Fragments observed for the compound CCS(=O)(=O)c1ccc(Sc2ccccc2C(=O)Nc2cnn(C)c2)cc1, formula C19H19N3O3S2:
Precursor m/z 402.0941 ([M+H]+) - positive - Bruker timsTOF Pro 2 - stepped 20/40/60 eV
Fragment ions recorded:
184.035 : 0.40 (C12H8S+)
212.030 : 1.00
214.033 : 0.13
258.988 : 0.11 (C13H7O2S2+)
305.030 : 0.31 (C15H13O3S2+)
402.095 : 0.35 (C19H20N3O3S2+)
CCS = 181.6
